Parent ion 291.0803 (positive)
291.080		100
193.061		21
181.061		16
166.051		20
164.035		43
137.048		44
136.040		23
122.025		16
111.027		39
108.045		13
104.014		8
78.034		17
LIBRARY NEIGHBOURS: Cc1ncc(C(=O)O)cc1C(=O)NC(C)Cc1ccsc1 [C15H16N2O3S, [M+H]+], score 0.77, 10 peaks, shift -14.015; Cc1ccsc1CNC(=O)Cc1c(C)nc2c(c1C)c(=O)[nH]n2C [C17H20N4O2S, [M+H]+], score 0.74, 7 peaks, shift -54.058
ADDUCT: [M+H]+
FORMULA: C14H14N2O3S
FRAGMENTS: 164.035 C8H6NO3+; 137.048 C7H7NO2+; 111.027 C6H7S+
GROUPS: ester, amide, methoxy, pyridine, thiophene
SMILES: COC(=O)c1cncc(C(=O)NCCc2ccsc2)c1
NAME: methyl 5-{[2-(thiophen-3-yl)ethyl]carbamoyl}pyridine-3-carboxylate
INSTRUMENT: Bruker timsTOF Pro 2
COLLISION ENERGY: stepped 20/40/60 eV
CCS: 169.3
